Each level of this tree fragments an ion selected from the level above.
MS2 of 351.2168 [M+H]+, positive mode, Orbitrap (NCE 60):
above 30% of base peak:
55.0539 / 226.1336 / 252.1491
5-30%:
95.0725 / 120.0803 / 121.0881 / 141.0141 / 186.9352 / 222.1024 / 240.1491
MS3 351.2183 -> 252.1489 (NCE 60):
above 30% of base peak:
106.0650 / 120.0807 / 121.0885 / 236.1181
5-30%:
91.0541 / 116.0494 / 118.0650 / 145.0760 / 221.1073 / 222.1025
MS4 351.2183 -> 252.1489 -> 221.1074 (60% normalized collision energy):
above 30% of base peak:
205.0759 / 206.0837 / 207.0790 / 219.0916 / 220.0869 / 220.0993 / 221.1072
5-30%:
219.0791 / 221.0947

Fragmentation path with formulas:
C21H27N4O+ -(C5H9NO)-> C16H18N3+ -(CH5N)-> C15H13N2+
1. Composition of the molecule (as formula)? C21H26N4O
2. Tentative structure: Cc1ccccc1Nc1nccc(C2CCCN(C(=O)C3CCC3)C2)n1
